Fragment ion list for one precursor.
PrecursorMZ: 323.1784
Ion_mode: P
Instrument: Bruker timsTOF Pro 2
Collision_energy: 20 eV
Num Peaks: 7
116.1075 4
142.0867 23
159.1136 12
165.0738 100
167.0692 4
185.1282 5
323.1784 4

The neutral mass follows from [M+H]+ as 323.1784 - 1.0073 = 322.1711 Da.
Neutral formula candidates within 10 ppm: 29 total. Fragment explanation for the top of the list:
C17H26N2O2S -1.2 ppm, 97%
C14H24F2N2O4 +2.2 ppm, 97%
C10H23FN8OS +3.6 ppm, 89%
Although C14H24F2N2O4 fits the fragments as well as C17H26N2O2S does, the formula is C17H26N2O2S (-1.2 ppm, RDBE 6).
Formulas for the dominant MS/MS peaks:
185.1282 C9H17N2O2+, loss of C8H10S
165.0738 C10H13S+, loss of C7H14N2O2
159.1136 C7H15N2O2+, loss of C10H12S
142.0867 C7H12NO2+, loss of C10H15NS
116.1075 C6H14NO+, loss of C11H13NOS
Output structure c1(SCC)ccc(C(C)NC(=O)N2CCC(CO)CC2)cc1, formula C17H26N2O2S.
